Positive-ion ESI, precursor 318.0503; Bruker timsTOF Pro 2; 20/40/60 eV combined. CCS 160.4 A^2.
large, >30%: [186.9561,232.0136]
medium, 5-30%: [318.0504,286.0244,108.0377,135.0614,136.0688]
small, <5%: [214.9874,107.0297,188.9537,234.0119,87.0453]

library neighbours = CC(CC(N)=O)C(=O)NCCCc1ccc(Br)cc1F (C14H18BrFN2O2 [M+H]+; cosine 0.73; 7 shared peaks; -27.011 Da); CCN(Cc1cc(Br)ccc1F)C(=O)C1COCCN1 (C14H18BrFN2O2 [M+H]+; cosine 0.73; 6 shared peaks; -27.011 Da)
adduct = [M+H]+
formula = C13H17BrFNO2
fragments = 286.0244 C12H14BrFNO+; 232.0136 C9H12BrFN+; 214.9874 C9H9BrF+; 186.9561 C7H5BrF+; 136.0688 C9H9F+; 135.0614 C9H8F+; 108.0377 C7H5F+; 107.0297 C7H4F+
name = N-[3-(4-bromo-2-fluorophenyl)propyl]-3-methoxypropanamide
smiles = COCCC(=O)NCCCc1ccc(Br)cc1F
